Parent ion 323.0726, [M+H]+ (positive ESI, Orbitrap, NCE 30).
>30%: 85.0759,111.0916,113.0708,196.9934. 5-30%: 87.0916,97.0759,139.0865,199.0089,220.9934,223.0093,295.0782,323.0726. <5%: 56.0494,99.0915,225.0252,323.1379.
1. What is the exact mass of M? 322.0655
2. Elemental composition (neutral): C14H15ClN4OS
3. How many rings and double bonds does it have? 9
4. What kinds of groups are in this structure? lactam, tertiary amine, benzene ring, piperazine, thiazole, aryl chloride
5. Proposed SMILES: O=C1CN(C2CN(c3nc4c(Cl)cccc4s3)C2)CCN1
